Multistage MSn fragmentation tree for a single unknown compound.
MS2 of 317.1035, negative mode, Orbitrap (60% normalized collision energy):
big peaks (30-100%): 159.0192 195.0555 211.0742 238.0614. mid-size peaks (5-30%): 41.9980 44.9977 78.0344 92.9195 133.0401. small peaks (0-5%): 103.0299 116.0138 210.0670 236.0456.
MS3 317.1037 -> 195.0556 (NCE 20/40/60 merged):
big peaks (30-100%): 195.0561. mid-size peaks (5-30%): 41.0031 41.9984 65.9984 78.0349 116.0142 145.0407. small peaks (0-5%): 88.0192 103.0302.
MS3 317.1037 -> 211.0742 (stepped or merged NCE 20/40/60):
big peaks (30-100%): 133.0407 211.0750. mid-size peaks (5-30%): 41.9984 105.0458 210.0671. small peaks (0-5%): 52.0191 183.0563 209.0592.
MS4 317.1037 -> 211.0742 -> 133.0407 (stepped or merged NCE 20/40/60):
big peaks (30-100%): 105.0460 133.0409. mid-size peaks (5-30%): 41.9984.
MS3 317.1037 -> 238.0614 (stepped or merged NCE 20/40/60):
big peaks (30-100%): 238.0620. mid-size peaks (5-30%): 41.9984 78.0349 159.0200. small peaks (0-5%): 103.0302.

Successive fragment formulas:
C18H13N4O2- -(C6H6N2O)-> C12H7N2O-
C18H13N4O2- -(C6H4NO)-> C12H9N3O- -(C5H4N)-> C7H5N2O-
C18H13N4O2- -(C5H5N)-> C13H8N3O2-
Adduct	[M-H]-
Formula	C18H14N4O2
Name	N,N'-(1,2-phenylene)dinicotinamide
Smiles	O=C(Nc1ccccc1NC(=O)c1cccnc1)c1cccnc1
